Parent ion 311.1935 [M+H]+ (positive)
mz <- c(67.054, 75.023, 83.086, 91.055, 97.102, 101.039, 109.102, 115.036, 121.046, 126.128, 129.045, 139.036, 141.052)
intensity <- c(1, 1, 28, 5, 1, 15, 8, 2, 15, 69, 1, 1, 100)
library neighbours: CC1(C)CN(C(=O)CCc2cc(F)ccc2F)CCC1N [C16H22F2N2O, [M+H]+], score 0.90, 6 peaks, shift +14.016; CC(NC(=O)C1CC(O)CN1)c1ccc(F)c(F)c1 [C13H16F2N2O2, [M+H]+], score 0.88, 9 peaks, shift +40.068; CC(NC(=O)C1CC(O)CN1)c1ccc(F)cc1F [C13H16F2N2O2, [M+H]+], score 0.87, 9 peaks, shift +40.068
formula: C17H24F2N2O
fragments: 141.052 C8H7F2+, 126.128 C8H16N+, 109.102 C8H13+, 91.055 C7H7+, 83.086 C6H11+
diagnostic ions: 91.055 = benzyl/tropylium
smiles: CC(NC(=O)C(N)CC1CCCCC1)c1ccc(F)c(F)c1
name: 2-amino-3-cyclohexyl-N-[1-(3,4-difluorophenyl)ethyl]propanamide
instrument: Bruker timsTOF Pro 2
collision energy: 40 eV
ccs: 180.1
